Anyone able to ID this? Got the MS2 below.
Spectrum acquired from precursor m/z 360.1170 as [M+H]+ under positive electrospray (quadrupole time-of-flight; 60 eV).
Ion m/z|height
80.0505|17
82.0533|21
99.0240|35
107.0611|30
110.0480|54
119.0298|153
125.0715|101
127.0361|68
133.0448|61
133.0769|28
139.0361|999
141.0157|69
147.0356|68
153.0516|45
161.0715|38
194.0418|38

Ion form [M+H]+; neutral M computed as 360.1170 - 1.0073 = 359.1097.
Elemental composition C18H15F2N3O3 (+4.4 ppm, RDBE 12), picked from 93 formulas within 10 ppm.
Reading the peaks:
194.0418 C10H6F2NO+, loss of C8H10N2O2
125.0715 C6H9N2O+, loss of C12H7F2NO2
110.0480 C5H6N2O+, loss of C13H10F2NO2
Result: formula C18H15F2N3O3, SMILES Cn1cc(NC(=O)CCc2ncc(-c3c(F)cccc3F)o2)ccc1=O
